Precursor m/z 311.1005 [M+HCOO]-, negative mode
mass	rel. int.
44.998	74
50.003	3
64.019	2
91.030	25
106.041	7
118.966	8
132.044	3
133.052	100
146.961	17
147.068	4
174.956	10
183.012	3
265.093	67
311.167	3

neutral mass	266.1015
formula	C11H14N4O4
precursor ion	C12H15N4O6-
fragments	265.093 C11H13N4O4-, 147.068 C7H7N4-, 133.052 C6H5N4-, 132.044 C6H4N4-
smiles	C1(CO)OC(n2ccc3c(N)ncnc32)C(O)C1O
name	tubercidin
instrument	Orbitrap ID-X, MSn scans merged into one pseudo-MS2
collision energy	NCE 15/20/40/60 merged
